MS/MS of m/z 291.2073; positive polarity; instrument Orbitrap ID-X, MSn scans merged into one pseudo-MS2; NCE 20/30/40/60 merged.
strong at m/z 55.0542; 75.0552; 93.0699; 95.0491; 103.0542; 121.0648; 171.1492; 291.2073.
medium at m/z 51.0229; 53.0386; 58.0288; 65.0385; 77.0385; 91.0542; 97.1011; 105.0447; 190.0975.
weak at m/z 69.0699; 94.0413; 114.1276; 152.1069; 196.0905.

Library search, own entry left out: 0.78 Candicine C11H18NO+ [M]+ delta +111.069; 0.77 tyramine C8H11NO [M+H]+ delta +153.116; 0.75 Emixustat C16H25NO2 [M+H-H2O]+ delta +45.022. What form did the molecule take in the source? [M+H]+. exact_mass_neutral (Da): 290.1994. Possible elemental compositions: C10H26N8S (-0.3 ppm), C14H27FN2O3 (-1.9 ppm), C17H26N2O2 (+2.1 ppm), C16H31ClO2 (-4.3 ppm); 6 CHNOPSFCl formulas within 5 ppm. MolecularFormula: C17H26N2O2. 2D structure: CC(c1cccc(O)c1)N(C)C(=O)NC1CCCCCC1.
